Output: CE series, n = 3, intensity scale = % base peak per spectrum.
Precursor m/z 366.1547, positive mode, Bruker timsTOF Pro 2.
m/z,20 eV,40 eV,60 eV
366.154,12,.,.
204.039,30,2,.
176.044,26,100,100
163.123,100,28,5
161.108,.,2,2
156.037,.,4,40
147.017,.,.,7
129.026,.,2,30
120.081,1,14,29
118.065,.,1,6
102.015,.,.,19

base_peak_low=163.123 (C10H15N2+); base_peak_high=176.044 (C6H5F3N3+)
Question: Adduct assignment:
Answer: [M+H]+
Question: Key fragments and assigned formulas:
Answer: 204.039 C7H5F3N3O+, 176.044 C6H5F3N3+, 163.123 C10H15N2+, 156.037 C6H4F2N3+, 129.026 C5H3F2N2+, 120.081 C8H10N+
Question: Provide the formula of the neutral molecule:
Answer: C17H18F3N5O
Question: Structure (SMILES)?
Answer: O=C(CNc1nccc(C(F)(F)F)n1)N1CCN(c2ccccc2)CC1
